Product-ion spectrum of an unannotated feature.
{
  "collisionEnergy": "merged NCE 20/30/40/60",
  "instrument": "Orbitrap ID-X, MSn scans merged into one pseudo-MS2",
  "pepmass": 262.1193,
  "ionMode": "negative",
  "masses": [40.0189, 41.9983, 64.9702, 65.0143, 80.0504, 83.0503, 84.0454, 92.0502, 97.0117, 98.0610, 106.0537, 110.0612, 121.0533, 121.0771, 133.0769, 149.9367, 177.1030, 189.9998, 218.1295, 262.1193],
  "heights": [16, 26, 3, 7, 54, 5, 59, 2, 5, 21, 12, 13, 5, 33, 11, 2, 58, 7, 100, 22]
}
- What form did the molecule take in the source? [M-H]-
- Exact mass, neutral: 263.1270
- Parent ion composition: C13H16N3O3-
- Annotate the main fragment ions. 218.1295 C12H16N3O-; 84.0454 C4H6NO-; 80.0504 C5H6N-
- Which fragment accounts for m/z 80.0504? C5H6N-
- Which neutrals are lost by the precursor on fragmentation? CO2 (carbon dioxide) to 218.1295
- What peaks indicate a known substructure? 41.9983 = cyanate
- Which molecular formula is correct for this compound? C13H17N3O3
- How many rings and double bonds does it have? 7
- Substructure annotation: carboxylic acid, amide, piperidine, pyrazole
- What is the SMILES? c1c(C(=O)O)n[nH]c1C1CCN(C(=O)C2CC2)CC1
